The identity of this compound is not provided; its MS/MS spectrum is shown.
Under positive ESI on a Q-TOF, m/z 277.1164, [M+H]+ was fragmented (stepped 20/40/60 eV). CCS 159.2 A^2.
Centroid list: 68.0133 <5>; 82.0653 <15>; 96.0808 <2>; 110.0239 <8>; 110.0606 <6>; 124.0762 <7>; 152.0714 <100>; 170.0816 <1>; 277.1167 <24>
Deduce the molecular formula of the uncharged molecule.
C12H15F3N2O2
In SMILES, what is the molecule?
c1(C(=O)N2CC(C(F)(F)F)C2)nc(C(C)C)oc1C
